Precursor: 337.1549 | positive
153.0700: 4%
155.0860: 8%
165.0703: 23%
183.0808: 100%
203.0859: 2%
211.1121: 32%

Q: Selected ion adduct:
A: [M+H]+
Q: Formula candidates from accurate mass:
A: C20H20N2O3 (+0.7 ppm), C14H22F2N2O5 (-6.1 ppm), C14H25ClN2O5 (+7.2 ppm); 53 CHNOPSFCl formulas within 10 ppm
Q: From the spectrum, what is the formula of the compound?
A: C20H20N2O3
Q: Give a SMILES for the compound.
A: CCOc1ccc(C(NC(=O)c2ocnc2C)c2ccccc2)cc1
Q: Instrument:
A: Bruker timsTOF Pro 2
Q: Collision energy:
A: 40 eV
Q: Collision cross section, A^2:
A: 198.4
